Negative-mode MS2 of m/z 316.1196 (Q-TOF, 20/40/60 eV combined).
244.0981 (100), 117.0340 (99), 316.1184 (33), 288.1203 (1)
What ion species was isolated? [M-H]-. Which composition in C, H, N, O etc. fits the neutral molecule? C17H19NO5. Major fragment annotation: 244.0981 C14H14NO3-, 117.0340 C8H5O-. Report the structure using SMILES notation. OC(=O)CCN(C(=O)c1coc2ccccc12)C1CCOCC1.
